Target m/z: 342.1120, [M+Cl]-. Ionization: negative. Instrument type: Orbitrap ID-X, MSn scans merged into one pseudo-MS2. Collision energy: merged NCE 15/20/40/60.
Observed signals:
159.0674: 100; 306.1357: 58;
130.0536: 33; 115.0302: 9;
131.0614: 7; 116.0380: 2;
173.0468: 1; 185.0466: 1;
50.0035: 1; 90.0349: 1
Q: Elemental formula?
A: C17H17N5O
Q: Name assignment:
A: N~1~-(3,5-DIMETHYLPHENYL)-2-[3-(2-PYRIDYL)-1H-1,2,4-TRIAZOL-5-YL]ACETAMIDE
Q: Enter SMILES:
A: Cc1cc(C)cc(NC(=O)Cc2nc(-c3ccccn3)n[nH]2)c1
